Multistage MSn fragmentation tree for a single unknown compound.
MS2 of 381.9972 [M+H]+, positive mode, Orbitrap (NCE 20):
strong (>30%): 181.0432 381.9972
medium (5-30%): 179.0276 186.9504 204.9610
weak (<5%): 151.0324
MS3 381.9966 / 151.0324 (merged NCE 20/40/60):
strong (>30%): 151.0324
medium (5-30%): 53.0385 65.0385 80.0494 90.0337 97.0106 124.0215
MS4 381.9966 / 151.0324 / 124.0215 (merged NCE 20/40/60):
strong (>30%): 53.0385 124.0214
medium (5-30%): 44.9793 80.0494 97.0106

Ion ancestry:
C13H13BrN5O2S+, minus C6H6BrN3O2 gives C7H7N2S+, minus CHN gives C6H6NS+
Candidate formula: C13H12BrN5O2S. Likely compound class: Organoheterocyclic compounds > Thienopyrimidines. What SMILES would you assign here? Cc1nc2sc(C)cc2c(=O)n1NC(=O)c1nn(C)cc1Br.
